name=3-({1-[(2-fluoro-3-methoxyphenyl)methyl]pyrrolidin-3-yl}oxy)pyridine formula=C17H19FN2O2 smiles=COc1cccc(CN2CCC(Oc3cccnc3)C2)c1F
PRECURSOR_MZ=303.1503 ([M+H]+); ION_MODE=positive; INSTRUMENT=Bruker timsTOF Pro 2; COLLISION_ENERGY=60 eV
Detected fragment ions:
139.0560 100
124.0323 26
123.0247 7
109.0451 90
107.0495 2
105.0337 19
96.0374 77
95.0294 9
91.0543 23
89.0384 5
83.0293 39
77.0383 18
68.0485 2
CCS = 159.7
